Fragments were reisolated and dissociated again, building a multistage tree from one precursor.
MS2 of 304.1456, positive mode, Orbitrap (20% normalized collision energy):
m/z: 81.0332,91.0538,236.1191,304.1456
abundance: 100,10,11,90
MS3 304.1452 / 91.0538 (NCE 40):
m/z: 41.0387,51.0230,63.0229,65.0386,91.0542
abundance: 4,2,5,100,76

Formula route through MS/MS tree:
C19H18N3O+, minus C12H11N3O gives C7H7+
Q: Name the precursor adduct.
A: [M+H]+
Q: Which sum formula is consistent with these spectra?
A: C19H17N3O
Q: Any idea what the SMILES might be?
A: c1ccc(Cn2c(NCc3ccco3)nc3ccccc32)cc1
